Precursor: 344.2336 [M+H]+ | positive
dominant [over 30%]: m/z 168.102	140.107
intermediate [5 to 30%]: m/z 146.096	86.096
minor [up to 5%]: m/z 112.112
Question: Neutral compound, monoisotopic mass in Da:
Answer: 343.2260
Question: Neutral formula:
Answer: C20H29N3O2
Question: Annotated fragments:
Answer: 168.102 C9H14NO2+, 146.096 C10H12N+, 140.107 C8H14NO+
Question: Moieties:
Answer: amide, lactam, pyridine
Question: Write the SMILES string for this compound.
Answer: O=C1CCCCCCN1CC(=O)N1CCCCCC1c1ccncc1
Question: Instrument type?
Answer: Orbitrap ID-X
Question: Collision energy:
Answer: 30% (normalized)
